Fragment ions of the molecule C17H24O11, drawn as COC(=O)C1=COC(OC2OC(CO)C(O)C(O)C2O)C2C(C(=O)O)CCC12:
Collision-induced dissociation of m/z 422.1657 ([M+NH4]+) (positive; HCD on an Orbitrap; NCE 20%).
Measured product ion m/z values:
S (30-100%): 243.0866 [C11H15O6+]
M (5-30%): 211.0608 [C10H11O5+] 225.0763 [C11H13O5+] 260.1284
W (0-5%): 149.0598 [C9H9O2+] 193.0501 [C10H9O4+] 197.0816 [C10H13O4+]
